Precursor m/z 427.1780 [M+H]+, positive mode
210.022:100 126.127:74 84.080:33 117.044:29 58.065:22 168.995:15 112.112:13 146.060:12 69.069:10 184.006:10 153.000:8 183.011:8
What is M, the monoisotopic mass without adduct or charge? 426.1726. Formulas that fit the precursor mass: C20H28FN2O5P (-3.0 ppm), C23H24F2N4S (+4.1 ppm), C22H26N4O3S (-4.3 ppm); 87 CHNOPSFCl formulas within 5 ppm. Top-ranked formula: C22H26N4O3S. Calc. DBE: 12. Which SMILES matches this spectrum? C1CC(C)CCN1CCNS(=O)(=O)c1ccccc1-c1nc(-c2ccccc2)no1. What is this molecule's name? N-[2-(4-METHYLPIPERIDIN-1-YL)ETHYL]-2-(3-PHENYL-1,2,4-OXADIAZOL-5-YL)BENZENE-1-SULFONAMIDE. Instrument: Orbitrap ID-X. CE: NCE 60.
